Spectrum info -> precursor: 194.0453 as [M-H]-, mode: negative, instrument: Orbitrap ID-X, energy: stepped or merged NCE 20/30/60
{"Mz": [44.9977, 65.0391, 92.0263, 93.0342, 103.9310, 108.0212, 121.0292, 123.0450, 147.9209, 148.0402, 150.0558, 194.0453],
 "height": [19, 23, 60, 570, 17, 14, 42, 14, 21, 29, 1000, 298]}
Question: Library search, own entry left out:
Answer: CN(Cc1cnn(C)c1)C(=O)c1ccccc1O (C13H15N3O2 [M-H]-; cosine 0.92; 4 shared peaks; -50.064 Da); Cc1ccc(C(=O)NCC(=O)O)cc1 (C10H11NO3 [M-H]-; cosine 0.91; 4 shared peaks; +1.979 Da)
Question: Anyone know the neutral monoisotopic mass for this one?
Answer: 195.0532
Question: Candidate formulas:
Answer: C7H11F2NOS (-1.9 ppm), C9H9NO4 (-3.0 ppm), C10H10FNS (+4.0 ppm)
Question: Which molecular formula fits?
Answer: C9H9NO4
Question: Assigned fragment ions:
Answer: 150.0558 C8H8NO2-, 93.0342 C6H5O-, 92.0263 C6H4O-
Question: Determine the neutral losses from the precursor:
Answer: CO2 (carbon dioxide) to 150.0558
Question: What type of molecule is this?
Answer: Benzene and substituted derivatives / Benzoic acids and derivatives
Question: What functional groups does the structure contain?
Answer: carboxylic acid, amide, phenol, benzene ring
Question: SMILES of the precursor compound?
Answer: O=C(O)CNC(=O)c1cccc(O)c1
Question: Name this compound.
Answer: 3-hydroxyhippuric acid
